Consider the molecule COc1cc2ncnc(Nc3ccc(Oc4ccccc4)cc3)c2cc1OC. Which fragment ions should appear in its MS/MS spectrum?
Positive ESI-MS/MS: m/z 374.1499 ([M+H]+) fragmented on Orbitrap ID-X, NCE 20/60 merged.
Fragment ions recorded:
| m/z | rel. int. | ion |
|---|---|---|
| 221.095 | 4 |  |
| 225.139 | 4 |  |
| 235.111 | 11 |  |
| 236.082 | 12 | C14H10N3O+ |
| 237.090 | 11 |  |
| 250.098 | 11 | C15H12N3O+ |
| 252.113 | 6 | C15H14N3O+ |
| 264.077 | 24 | C15H10N3O2+ |
| 265.085 | 33 |  |
| 266.093 | 10 | C15H12N3O2+ |
| 280.108 | 38 | C16H14N3O2+ |
| 281.116 | 5 |  |
| 328.108 | 8 | C20H14N3O2+ |
| 330.124 | 12 | C20H16N3O2+ |
| 358.119 | 40 | C21H16N3O3+ |
| 374.150 | 100 | C22H20N3O3+ |
